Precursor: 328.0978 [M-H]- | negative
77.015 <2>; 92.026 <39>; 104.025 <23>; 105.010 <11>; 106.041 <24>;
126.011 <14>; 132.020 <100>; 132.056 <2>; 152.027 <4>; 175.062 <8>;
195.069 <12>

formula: C16H16ClN5O
groups: amide; aniline nitrogen; nitrile; benzene ring; piperazine; imidazole; aryl chloride
smiles: N#Cc1nccn1CC(=O)N1CCN(c2cccc(Cl)c2)CC1
instrument: Bruker timsTOF Pro 2
collision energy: 40 eV
ccs: 182.2
